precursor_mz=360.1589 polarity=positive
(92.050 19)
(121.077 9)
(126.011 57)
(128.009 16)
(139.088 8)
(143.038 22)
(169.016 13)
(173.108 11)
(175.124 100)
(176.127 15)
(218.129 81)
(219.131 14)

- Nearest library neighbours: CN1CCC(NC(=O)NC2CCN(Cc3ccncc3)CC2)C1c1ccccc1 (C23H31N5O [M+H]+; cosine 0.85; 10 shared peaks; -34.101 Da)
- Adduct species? [M+H]+
- State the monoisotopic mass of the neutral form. 359.1513
- Which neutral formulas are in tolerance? C18H22ClN5O (+0.9 ppm), C18H30ClNS2 (+2.2 ppm), C16H21N7OS (-3.4 ppm), C19H25N3S2 (+7.3 ppm); 67 CHNOPSFCl formulas within 10 ppm
- Which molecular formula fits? C18H22ClN5O
- What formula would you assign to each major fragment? 218.129 C12H16N3O+; 175.124 C11H15N2+; 126.011 C6H5ClN+
- Putative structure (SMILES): O=C(NCc1ccc(Cl)cn1)NC1CCN(Cc2ccncc2)CC1
- Which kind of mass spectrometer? Bruker timsTOF Pro 2
- Collision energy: 40 eV
- CCS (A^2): 187.6
